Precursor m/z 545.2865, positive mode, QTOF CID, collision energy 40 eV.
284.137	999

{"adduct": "[2M+Na]+", "formula": "C14H19N3O2"}
